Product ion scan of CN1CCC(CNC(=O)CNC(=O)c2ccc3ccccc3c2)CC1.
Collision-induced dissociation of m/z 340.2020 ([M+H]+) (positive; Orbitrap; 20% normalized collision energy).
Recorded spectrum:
mz=340.2020, h=1.00, ann=C20H26N3O2+ | mz=112.1120, h=0.23, ann=C7H14N+ | mz=155.0492, h=0.21, ann=C11H7O+ | mz=129.1386, h=0.19, ann=C7H17N2+ | mz=212.0709, h=0.07, ann=C13H10NO2+ | mz=139.1230, h=0.06, ann=C8H15N2+
